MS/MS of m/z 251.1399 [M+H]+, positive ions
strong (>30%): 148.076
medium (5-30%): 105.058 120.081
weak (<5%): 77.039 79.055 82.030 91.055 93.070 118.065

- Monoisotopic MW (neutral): 250.1317
- Formula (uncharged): C13H18N2O3
- Annotated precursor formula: C13H19N2O3+
- Which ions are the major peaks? 148.076 C9H10NO+; 120.081 C8H10N+; 105.058 C7H7N+; 91.055 C7H7+; 79.055 C6H7+; 77.039 C6H5+
- Signature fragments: 77.039 = phenyl
- Compute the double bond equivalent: 6
- Identify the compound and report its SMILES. CN(C)c1ccc(C(=O)N2CC(O)(CO)C2)cc1
- So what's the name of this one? 1-[4-(dimethylamino)benzoyl]-3-(hydroxymethyl)azetidin-3-ol
- Instrument: Bruker timsTOF Pro 2
- Collision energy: 40 eV
